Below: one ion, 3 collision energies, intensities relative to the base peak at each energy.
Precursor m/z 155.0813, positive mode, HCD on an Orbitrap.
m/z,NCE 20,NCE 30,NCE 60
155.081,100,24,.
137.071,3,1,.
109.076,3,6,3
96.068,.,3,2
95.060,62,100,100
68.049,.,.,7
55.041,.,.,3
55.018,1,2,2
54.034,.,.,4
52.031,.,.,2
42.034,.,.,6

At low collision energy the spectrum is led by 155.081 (C7H11N2O2+); at high energy, 95.060 (C5H7N2+) takes over.
adduct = [M+H]+
fragments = 95.060 C5H7N2+
formula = C7H10N2O2
smiles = Cn1nccc1CCC(=O)O
